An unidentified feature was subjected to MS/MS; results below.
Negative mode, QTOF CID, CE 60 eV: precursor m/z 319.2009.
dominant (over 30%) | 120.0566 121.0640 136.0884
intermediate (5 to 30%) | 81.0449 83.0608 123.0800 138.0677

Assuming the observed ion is [M-H]-, M is 319.2009 + 1.0073 = 320.2082 Da.
Accurate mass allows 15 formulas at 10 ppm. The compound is C14H24N8O (+2.7 ppm, 7 rings plus double bonds).
What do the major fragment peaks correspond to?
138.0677 C6H8N3O-, loss of C8H15N5
136.0884 C7H10N3-, loss of C7H13N5O
120.0566 C6H6N3-, loss of C8H17N5O
81.0449 C4H5N2-, loss of C10H18N6O
Matched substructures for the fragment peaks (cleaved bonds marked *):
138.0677 *OC(*)c1nc(C(C)C)n[nH]1
136.0884 *CC(*)c1nc(C(C)C)n[nH]1
120.0566 *C(*)c1nc(C(C)C)n[nH]1
Which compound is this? 2-[3-(propan-2-yl)-1H-1,2,4-triazol-5-yl]-4-[(1-propyl-1H-1,2,3,4-tetrazol-5-yl)methyl]morpholine, C14H24N8O, SMILES CCCn1nnnc1CN1CCOC(c2nc(C(C)C)n[nH]2)C1.
